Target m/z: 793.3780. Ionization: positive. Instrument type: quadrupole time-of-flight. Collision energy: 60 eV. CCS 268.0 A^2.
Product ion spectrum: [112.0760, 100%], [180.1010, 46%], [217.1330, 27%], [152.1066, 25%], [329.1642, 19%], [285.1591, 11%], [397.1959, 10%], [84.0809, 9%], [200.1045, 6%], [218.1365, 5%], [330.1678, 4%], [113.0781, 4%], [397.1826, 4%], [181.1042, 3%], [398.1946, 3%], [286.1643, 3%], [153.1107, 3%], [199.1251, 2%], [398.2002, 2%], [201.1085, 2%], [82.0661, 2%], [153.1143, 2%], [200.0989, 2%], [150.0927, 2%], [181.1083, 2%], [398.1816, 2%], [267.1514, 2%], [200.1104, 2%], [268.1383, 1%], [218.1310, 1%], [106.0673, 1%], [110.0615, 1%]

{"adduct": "[2M+H]+", "formula": "C23H25FN2O3", "fragments": "329.1642 C22H21N2O+, 285.1591 C17H21N2O2+, 217.1330 C13H17N2O+, 180.1010 C10H14NO2+, 152.1066 C9H14NO+, 112.0760 C6H10NO+, 84.0809 C5H10N+", "diagnostic_ions": "84.0809 = tetrahydropyridinium (piperidine type)", "smiles": "O=C(Nc1cccc(COc2cccc(F)c2)c1)C1CCN(C(=O)C2CC2)CC1"}
